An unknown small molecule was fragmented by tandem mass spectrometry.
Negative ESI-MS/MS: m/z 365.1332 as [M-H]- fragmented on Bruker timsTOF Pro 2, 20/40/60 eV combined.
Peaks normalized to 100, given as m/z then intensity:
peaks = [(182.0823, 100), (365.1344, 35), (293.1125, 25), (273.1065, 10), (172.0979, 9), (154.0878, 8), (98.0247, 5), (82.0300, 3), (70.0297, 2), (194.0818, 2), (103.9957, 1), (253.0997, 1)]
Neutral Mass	366.1403
Precursor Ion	C15H20F3N2O5-
Fragments	293.1125 C12H16F3N2O3-, 182.0823 C9H12NO3-, 172.0979 C8H14NO3-, 154.0878 C8H12NO2-, 98.0247 C4H4NO2-, 82.0300 C4H4NO-
Formula	C15H21F3N2O5
Rdbe	5
Groups	carboxylic acid, amide, lactam, trifluoromethyl
Smiles	C(CN(CC1CCCO1)C(=O)C1CC(=O)N(CC(F)(F)F)C1)C(=O)O
